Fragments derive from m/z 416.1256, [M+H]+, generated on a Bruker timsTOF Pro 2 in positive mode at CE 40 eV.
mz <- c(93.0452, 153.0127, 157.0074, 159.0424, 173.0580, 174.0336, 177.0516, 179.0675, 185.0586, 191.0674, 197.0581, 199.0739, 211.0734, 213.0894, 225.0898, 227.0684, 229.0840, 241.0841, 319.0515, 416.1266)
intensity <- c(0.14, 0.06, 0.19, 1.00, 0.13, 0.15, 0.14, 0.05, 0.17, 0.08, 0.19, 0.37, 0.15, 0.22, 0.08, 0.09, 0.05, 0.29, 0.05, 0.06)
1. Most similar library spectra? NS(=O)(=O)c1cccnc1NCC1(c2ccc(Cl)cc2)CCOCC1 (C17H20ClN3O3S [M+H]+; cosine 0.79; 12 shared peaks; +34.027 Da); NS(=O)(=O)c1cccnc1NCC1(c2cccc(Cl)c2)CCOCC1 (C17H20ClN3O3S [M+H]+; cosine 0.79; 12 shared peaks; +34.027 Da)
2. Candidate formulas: C18H20F3N3O3S (+1.4 ppm), C12H25N5O7S2 (-2.9 ppm), C18H26NO6PS (-8.5 ppm); 184 CHNOPSFCl formulas within 10 ppm
3. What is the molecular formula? C18H20F3N3O3S
4. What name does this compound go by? 2-[({4-[3-(trifluoromethyl)phenyl]oxan-4-yl}methyl)amino]pyridine-3-sulfonamide
5. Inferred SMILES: NS(=O)(=O)c1cccnc1NCC1(c2cccc(C(F)(F)F)c2)CCOCC1
